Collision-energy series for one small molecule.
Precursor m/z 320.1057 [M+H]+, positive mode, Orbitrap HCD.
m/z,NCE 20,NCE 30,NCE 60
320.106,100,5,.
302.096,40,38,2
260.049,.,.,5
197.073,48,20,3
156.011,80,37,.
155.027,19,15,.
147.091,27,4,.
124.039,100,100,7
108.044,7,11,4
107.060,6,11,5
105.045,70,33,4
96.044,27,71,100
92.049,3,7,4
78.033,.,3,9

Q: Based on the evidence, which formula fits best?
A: C15H17N3O3S
Q: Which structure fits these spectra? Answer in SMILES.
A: CC(C)NS(=O)(=O)c1ccc(NC(=O)c2ccccn2)cc1
